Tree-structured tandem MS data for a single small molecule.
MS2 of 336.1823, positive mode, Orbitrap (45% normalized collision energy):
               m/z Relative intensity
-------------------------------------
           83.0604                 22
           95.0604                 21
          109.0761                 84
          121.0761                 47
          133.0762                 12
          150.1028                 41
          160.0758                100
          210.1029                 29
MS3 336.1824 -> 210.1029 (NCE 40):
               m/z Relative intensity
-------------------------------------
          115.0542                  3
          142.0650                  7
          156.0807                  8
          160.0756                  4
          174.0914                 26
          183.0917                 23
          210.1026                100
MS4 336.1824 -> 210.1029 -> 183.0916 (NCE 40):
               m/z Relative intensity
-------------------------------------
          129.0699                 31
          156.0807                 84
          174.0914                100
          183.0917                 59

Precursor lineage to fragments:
C19H22N5O+ -(C6H10N2O)-> C13H12N3+ -(CHN)-> C12H11N2+
- Which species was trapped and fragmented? [M+H]+
- Top-ranked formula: C19H21N5O
- In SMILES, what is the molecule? Cc1cc(C(=O)N2CC(N)C(c3cn(C)cn3)C2)nc2ccccc12
- Assigned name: rac-(3R,4S)-4-(1-methyl-1H-imidazol-4-yl)-1-(4-methylquinoline-2-carbonyl)pyrrolidin-3-amine
